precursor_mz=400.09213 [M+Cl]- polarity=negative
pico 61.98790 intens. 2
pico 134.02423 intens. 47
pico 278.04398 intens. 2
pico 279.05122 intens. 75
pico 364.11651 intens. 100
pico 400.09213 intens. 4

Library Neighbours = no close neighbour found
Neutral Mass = 365.1239
Formula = C19H18F3NO3
Fragments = 364.11651 C19H17F3NO3-, 279.05122 C14H8F3NO2-, 134.02423 C7H4NO2-
Groups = amide, benzene ring, trifluoromethyl
Smiles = O=C(Nc1ccc(OCC2CCCO2)cc1)c1cccc(C(F)(F)F)c1
Instrument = Orbitrap ID-X
Collision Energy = merged NCE 15/20/60
